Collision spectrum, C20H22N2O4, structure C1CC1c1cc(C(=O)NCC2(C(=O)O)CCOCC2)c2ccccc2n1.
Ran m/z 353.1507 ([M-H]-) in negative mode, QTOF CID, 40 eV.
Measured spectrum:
129.0548 (75) [C6H9O3-]  168.0818 (810) [C12H10N-]  211.0871 (999) [C13H11N2O-]  353.1478 (120) [C20H21N2O4-]
CCS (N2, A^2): 245.8
